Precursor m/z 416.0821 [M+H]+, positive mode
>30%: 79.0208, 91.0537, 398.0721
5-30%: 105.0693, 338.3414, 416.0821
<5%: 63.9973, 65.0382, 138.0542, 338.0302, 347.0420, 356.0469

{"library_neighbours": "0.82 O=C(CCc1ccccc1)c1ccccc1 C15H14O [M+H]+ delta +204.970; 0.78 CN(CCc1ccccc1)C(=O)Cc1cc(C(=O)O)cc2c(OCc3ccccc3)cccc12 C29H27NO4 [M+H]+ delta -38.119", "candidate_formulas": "C23H14ClF4N (-0.6 ppm), C20H18ClN3O3S (-2.2 ppm), C14H23Cl2N3O5S (+3.1 ppm), C16H14ClN9OS (+4.3 ppm), C14H7F6N9 (+4.7 ppm); 117 CHNOPSFCl formulas within 5 ppm", "formula": "C20H18ClN3O3S", "neutral_losses": "H2O (water) to 398.0721", "smiles": "COc1ccc(NC(=O)c2nc(SCc3ccccc3)ncc2Cl)c(OC)c1", "instrument": "Orbitrap ID-X", "collision_energy": "NCE 20/30/60 merged"}
